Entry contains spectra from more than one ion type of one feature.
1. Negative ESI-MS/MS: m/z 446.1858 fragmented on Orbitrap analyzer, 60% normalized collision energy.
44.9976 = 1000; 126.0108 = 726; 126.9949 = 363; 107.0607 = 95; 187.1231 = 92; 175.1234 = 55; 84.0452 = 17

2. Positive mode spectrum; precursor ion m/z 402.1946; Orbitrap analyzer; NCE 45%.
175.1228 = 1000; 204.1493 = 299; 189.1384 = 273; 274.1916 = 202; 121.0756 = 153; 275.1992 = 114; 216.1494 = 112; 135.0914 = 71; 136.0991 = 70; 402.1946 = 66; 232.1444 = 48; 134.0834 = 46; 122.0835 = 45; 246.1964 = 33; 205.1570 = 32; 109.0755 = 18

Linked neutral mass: 401.1876 from 446.1858 as [M+HCOO]-; 401.1873 from 402.1946 as [M+H]+
Formula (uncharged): C22H28ClN3O2
Annotated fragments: from the [M+HCOO]- precursor, 175.1234 C11H15N2-
Proposed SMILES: Cc1cc(N2CCC(CNC(=O)C(C)(C)Oc3ccc(Cl)cc3)CC2)ccn1
